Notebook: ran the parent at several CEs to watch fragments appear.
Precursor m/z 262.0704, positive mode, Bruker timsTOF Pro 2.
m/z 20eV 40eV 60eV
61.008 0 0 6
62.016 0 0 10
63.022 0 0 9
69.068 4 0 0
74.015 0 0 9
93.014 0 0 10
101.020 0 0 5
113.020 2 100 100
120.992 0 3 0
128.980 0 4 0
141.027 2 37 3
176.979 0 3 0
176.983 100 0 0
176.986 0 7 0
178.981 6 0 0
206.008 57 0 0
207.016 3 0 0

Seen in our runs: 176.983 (C6H3F2O2S+) tops the low-energy scan, 113.020 (C6H3F2+) tops the high-energy scan.
adduct: [M+H-CH3OH]+
fragments: 206.008 C7H6F2NO2S+, 176.983 C6H3F2O2S+, 113.020 C6H3F2+
formula: C12H17F2NO3S
smiles: COC(CNS(=O)(=O)c1cccc(F)c1F)C(C)C
